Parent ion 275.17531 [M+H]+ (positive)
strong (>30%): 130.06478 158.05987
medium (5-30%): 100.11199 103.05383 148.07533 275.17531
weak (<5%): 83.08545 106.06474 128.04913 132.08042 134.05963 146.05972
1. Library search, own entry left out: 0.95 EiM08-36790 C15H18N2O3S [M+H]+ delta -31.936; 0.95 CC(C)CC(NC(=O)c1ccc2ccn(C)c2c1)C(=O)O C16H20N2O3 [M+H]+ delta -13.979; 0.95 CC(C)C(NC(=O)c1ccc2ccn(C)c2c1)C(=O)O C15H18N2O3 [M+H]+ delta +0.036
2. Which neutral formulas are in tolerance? C16H22N2O2 (-0.3 ppm), C9H22N8S (-2.8 ppm), C11H22F4N2O (+4.4 ppm); 5 CHNOPSFCl formulas within 5 ppm
3. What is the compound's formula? C16H22N2O2
4. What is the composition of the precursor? C16H23N2O2+
5. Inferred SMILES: CCC(C)C(CO)NC(=O)c1ccc2ccn(C)c2c1
6. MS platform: Orbitrap ID-X
7. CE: merged NCE 15/20/60
